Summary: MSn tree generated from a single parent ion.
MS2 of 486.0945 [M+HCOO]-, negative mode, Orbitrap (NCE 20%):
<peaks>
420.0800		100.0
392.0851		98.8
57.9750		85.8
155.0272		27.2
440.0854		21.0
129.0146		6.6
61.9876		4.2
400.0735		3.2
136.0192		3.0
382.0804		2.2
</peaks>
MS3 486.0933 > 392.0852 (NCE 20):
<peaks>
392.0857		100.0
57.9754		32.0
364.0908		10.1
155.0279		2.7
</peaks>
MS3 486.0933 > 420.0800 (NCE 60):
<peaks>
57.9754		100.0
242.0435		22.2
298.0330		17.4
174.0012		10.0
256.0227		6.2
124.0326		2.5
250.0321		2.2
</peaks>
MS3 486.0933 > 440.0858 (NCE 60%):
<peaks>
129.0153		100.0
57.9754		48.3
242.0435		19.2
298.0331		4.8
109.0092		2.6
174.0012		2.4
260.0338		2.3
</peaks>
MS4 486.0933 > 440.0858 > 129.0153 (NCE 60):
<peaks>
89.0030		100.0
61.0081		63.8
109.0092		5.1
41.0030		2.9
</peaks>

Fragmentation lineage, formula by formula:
C23H18F2N3O5S- -(CH2O2)-> C22H16F2N3O3S- -(C16H13N3O2S)-> C6H3F2O-
Suggest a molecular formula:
C22H17F2N3O3S
Q: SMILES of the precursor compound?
Cc1nc2scc(-c3cccc(NC(=O)COc4ccc(F)cc4F)c3)n2c(=O)c1C
